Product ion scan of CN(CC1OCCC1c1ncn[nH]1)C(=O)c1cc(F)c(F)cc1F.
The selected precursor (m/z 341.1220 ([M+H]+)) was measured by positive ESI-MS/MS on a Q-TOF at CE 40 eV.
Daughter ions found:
**high [30-100%]** 122.072; 152.083; 159.006 [C7H2F3O+]
**mid [5-30%]** 108.057; 110.072; 124.088; 134.072
**low [0-5%]** 78.034; 82.040 [C3H4N3+]; 96.056; 124.051 [C5H6N3O+]; 131.010 [C6H2F3+]; 190.048 [C8H7F3NO+]
